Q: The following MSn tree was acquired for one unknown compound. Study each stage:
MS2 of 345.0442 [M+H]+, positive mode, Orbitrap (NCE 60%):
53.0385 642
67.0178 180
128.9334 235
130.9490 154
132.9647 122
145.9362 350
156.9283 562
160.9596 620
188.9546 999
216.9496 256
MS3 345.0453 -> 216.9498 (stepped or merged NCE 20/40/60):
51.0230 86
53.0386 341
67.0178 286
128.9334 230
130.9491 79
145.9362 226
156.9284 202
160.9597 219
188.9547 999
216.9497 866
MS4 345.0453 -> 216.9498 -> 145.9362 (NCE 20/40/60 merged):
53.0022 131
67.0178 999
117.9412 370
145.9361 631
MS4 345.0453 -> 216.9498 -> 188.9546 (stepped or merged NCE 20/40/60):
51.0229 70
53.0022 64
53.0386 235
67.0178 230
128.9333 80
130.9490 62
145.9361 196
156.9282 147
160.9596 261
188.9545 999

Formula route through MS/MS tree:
C13H18BrN2O4+ -(C6H12N2O)-> C7H6BrO3+ -(C3H3O2)-> C4H3BrO+
C13H18BrN2O4+ -(C6H12N2O)-> C7H6BrO3+ -(CO)-> C6H6BrO2+
{"formula": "C13H17BrN2O4", "smiles": "COC(=O)c1cc(Br)oc1CN1CCN(C(C)=O)CC1"}
